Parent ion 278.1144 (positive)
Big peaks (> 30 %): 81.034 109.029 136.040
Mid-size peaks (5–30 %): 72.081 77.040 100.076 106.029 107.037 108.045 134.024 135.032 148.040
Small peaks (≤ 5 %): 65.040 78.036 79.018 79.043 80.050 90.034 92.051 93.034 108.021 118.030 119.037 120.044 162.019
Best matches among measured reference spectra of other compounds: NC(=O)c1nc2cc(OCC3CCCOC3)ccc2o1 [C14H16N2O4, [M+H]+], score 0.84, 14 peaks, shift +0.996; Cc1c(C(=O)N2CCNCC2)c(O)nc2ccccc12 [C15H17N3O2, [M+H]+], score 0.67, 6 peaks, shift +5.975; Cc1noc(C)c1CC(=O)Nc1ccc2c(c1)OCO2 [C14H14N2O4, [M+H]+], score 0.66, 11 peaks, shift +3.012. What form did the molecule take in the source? [M+H]+. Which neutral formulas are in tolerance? C16H14F3N (-2.6 ppm), C13H15N3O4 (+3.1 ppm), C13H18ClF2NO (+9.5 ppm); 22 CHNOPSFCl formulas within 10 ppm. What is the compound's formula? C13H15N3O4. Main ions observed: 148.040 C8H6NO2+, 136.040 C7H6NO2+, 134.024 C7H4NO2+, 108.045 C6H6NO+, 107.037 C6H5NO+, 106.029 C6H4NO+, 81.034 C5H5O+, 72.081 C4H10N+. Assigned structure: CCCNC(=O)COc1ccc2oc(C(N)=O)nc2c1. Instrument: Bruker timsTOF Pro 2. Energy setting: 60 eV. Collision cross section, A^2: 169.9.
